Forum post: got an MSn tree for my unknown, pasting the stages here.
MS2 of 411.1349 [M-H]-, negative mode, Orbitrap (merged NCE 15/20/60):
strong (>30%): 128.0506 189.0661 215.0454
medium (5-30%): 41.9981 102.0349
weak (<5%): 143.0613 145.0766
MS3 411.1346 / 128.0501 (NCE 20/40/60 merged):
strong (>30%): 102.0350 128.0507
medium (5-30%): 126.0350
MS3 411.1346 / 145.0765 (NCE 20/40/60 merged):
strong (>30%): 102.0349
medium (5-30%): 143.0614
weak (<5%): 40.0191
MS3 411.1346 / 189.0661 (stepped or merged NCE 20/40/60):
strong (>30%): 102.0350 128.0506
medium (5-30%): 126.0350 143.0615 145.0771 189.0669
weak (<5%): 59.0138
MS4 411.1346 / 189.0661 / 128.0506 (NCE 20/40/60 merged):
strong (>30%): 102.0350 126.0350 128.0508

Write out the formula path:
C25H19N2O4-, minus C16H13NO4 gives C9H6N-
C25H19N2O4-, minus C16H10O4 gives C9H9N2-
C25H19N2O4-, minus C15H10O2 gives C10H9N2O2-, minus CH3NO2 gives C9H6N-
Formula: C25H20N2O4
What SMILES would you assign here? N#Cc1ccc(C(CC(=O)O)NC(=O)OCC2c3ccccc3-c3ccccc32)cc1
